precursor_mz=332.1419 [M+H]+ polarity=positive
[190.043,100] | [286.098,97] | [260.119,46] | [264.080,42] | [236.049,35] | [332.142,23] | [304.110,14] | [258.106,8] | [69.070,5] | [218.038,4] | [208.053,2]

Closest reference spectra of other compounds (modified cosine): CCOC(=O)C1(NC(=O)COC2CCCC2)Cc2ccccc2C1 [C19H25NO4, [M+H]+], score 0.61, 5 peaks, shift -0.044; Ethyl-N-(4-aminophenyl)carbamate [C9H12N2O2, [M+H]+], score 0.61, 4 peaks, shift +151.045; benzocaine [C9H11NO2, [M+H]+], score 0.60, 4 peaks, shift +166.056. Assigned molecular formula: C17H21N3O2S. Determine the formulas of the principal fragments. 264.080 C12H14N3O2S+; 236.049 C10H10N3O2S+; 190.043 C9H8N3S+. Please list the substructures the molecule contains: ester; thiophene; pyrimidine. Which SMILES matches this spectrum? CCOC(=O)C1CCc2sc3ncnc(NC4CCCC4)c3c21. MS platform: Orbitrap ID-X. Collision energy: NCE 45%.
